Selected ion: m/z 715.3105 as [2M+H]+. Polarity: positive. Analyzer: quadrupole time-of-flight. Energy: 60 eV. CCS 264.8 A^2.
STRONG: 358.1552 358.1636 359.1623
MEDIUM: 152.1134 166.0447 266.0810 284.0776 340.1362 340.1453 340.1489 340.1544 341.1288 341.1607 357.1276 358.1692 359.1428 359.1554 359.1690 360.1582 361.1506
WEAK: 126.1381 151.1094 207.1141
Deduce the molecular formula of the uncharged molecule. C19H23N3O2S. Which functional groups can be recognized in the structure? amide; alcohol; thiophene; pyrazole. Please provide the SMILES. O=C(CC12CC3CC(CC(O)(C3)C1)C2)Nc1cc(-c2cccs2)n[nH]1. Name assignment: 2-(3-hydroxyadamantan-1-yl)-N-[3-(thiophen-2-yl)-1H-pyrazol-5-yl]acetamide.
